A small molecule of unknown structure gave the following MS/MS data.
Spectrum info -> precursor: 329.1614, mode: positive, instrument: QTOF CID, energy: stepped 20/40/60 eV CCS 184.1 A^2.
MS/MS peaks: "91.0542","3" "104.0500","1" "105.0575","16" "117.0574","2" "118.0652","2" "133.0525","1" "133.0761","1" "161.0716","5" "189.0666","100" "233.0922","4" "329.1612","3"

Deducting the [M+H]+ adduct from the precursor gives 329.1614 - 1.0073 = 328.1541 Da.
45 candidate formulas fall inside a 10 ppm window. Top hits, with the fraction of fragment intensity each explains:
C10H20N10OS -0.3 ppm, 100%
C17H20N4O3 +1.8 ppm, 100%
C12H21ClN8O +4.4 ppm, 100%
C11H21N8O2P +4.9 ppm, 100%
Tied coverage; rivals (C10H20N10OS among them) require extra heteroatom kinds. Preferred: C17H20N4O3, +1.8 ppm, RDBE 10.
Given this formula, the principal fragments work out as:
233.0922 C12H13N2O3+, loss of C5H8N2
189.0666 C10H9N2O2+, loss of C7H12N2O
161.0716 C9H9N2O+, loss of C8H12N2O2
105.0575 C7H7N+, loss of C10H14N3O3
91.0542 C7H7+, loss of C10H14N4O3
The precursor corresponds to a C17H20N4O3 species with structure Cc1cc(C)n(CCOC(=O)c2ccc(N3CCNC3=O)cc2)n1.
